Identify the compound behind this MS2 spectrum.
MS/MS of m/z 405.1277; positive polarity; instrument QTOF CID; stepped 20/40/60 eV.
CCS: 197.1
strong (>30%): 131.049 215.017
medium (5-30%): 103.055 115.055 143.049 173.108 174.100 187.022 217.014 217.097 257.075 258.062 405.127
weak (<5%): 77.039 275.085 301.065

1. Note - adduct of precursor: [M+H]+
2. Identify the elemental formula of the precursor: C23H21N2O3S+
3. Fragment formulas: 215.017 C12H7O2S+; 187.022 C11H7OS+; 143.049 C10H7O+; 131.049 C9H7O+; 103.055 C8H7+
4. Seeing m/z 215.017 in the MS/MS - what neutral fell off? C11H14N2O
5. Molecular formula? C23H20N2O3S
6. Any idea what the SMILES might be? C1CN(C(=O)c2cc3c(s2)-c2ccccc2OC3)C(c2ccccc2)CC(=O)N1
